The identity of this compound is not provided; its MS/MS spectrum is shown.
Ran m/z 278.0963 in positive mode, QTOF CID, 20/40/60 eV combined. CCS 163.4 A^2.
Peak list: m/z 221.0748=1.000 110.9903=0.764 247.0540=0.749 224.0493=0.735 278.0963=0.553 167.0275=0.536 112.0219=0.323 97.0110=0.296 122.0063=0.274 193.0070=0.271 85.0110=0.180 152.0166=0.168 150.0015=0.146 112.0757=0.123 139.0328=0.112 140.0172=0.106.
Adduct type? [M+H]+
Product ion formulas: 247.0540 C12H11N2O2S+, 224.0493 C9H10N3O2S+, 193.0070 C8H5N2O2S+, 167.0275 C7H7N2OS+, 122.0063 C6H4NS+
What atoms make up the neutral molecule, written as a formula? C13H15N3O2S
Unsaturation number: 8
Connectivity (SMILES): CN(CC1CC1)C(=O)Nc1cc(-c2cccs2)on1
